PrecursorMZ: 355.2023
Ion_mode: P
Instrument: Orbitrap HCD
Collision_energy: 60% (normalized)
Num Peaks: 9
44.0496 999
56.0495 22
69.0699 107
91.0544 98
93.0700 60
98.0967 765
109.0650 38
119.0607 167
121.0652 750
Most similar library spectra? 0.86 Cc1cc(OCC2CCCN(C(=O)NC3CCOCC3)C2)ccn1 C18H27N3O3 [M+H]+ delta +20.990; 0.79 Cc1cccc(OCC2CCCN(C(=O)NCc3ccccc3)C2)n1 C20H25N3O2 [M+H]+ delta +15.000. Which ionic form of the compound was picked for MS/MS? [M+H]+. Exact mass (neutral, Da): 354.1943. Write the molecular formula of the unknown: C21H26N2O3. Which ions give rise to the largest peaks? 121.0652 C8H9O+, 109.0650 C7H9O+, 98.0967 C6H12N+, 93.0700 C7H9+, 91.0544 C7H7+, 69.0699 C5H9+, 44.0496 C2H6N+. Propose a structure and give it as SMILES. COc1ccccc1CC(=O)N1CCCC(COc2cccc(C)n2)C1.
